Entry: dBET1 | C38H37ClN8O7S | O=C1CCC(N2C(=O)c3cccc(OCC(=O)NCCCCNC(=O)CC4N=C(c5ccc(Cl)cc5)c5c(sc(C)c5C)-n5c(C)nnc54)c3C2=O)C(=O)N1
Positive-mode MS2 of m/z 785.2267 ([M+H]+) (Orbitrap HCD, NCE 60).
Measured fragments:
341.0632	100
218.0751	74
238.0567	61
289.0572	35
273.0255	34
287.0676	33
274.0461	18
204.0593	17
